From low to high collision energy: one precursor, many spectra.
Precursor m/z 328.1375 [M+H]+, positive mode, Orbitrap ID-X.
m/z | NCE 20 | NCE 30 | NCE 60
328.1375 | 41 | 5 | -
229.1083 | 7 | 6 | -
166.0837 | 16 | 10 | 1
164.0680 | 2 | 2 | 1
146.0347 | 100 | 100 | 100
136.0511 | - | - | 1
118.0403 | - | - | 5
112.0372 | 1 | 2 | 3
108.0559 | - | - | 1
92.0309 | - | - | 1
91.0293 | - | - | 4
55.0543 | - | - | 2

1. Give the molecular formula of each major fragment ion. 166.0837 C7H11F3N+; 146.0347 C7H4N3O+
2. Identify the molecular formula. C14H16F3N5O
3. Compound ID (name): N-[1-(2,2,2-trifluoroethyl)piperidin-4-yl]pyrazolo[1,5-a]pyrazine-3-carboxamide
4. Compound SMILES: O=C(NC1CCN(CC(F)(F)F)CC1)c1cnn2ccncc12
